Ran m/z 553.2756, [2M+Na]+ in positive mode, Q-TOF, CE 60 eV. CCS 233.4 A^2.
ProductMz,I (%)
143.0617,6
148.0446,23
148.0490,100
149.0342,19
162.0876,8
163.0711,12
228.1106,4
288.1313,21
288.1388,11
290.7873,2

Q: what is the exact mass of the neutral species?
265.1426
Neutral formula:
C13H19N3O3
Assigned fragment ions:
288.1313 C13H19N3NaO3+, 228.1106 C11H15N3NaO+, 148.0490 C5H7N3NaO+
Which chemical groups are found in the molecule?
carboxylic acid; amide; pyrazole
SMILES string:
Cc1cc(C(=O)NC2(CC(=O)O)CCCCC2)n[nH]1
